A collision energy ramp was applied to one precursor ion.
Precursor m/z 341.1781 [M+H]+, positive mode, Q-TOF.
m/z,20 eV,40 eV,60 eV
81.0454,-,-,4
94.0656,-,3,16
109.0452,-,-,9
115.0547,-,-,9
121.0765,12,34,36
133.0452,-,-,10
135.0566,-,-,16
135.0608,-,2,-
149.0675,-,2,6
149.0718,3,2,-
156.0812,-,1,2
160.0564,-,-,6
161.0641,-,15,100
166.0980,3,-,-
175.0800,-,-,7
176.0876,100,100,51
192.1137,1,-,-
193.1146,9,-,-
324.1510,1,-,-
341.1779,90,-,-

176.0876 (C11H11FN+) dominates at low energy and 161.0641 (C10H8FN+) at high energy.
Q: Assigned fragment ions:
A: 176.0876 C11H11FN+; 161.0641 C10H8FN+; 135.0566 C7H7N2O+; 133.0452 C9H6F+; 121.0765 C7H9N2+; 94.0656 C6H8N+
Q: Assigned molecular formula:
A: C19H21FN4O
Q: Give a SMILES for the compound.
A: Cn1cc(CCNC(=O)C2CCc3cn[nH]c3C2)c2ccc(F)cc21
